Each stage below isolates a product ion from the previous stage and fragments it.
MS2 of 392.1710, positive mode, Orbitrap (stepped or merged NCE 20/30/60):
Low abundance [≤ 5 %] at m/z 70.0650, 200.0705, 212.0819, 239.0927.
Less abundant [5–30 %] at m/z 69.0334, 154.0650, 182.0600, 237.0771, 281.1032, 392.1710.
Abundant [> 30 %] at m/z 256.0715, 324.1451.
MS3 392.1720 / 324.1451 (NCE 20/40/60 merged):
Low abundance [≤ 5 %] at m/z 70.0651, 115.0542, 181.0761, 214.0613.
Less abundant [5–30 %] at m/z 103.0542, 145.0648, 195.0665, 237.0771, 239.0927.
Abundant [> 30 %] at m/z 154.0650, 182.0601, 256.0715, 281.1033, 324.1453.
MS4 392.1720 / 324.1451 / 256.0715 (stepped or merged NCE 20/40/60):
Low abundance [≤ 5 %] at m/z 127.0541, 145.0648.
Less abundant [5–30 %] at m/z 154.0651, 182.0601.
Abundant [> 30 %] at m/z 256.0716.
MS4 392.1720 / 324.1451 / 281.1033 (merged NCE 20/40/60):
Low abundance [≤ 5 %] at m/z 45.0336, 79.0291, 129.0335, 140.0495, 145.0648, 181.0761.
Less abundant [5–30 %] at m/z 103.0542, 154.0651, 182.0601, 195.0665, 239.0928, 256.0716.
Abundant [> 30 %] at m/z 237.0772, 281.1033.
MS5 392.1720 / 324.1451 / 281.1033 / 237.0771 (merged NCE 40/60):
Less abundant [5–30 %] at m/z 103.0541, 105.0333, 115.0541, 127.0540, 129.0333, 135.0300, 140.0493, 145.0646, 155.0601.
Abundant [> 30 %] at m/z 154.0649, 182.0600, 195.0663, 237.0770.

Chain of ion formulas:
C21H22N5O3+, minus C4H4O gives C17H18N5O2+, minus C2H5N gives C15H13N4O2+, minus C2H4O gives C13H9N4O+
ADDUCT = [M+H]+
FORMULA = C21H21N5O3
SMILES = O=C(c1cc2nc(-c3ccccc3)cc(=O)n2[nH]1)N1CCN(C(=O)C2CC2)CC1
NAME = 2-(4-cyclopropanecarbonylpiperazine-1-carbonyl)-5-phenyl-4H,7H-pyrazolo[1,5-a]pyrimidin-7-one
